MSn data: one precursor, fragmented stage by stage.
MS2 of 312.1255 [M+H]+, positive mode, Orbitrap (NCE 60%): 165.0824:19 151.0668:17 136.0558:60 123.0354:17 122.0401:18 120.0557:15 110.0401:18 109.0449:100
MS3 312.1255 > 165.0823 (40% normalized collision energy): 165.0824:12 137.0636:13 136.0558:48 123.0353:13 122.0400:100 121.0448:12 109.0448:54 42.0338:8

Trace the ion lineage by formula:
C16H15FN5O+ -(C7H5N3O)-> C9H10FN2+
- Predicted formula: C16H14FN5O
- Output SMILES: n1c2ccccc2nn1CC(=O)NN=C(C)c1ccc(F)cc1
